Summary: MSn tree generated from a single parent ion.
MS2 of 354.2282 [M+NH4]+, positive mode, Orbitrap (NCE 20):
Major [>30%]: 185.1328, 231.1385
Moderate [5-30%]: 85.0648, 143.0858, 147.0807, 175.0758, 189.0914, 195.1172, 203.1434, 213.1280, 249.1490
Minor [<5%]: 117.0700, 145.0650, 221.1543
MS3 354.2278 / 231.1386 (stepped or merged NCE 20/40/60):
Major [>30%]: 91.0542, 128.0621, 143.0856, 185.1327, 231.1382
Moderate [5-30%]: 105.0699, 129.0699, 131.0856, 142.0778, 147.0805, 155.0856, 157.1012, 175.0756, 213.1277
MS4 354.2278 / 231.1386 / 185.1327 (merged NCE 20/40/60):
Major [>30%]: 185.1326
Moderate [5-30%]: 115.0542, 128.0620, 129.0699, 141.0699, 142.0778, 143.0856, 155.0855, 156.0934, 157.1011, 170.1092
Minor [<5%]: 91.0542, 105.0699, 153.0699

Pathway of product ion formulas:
C19H32NO5+, minus C4H13NO3 gives C15H19O2+, minus CH2O2 gives C14H17+
Which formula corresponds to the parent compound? C19H28O5
Class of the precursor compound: Lipids and lipid-like molecules > Prenol lipids > Terpene lactones
Please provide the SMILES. C=C1C(=O)OC2CC(C)=C(C(C)CCCO)C(OC(=O)C(C)C)C12
Proper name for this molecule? 6-O-Isobutyrylbritannilactone
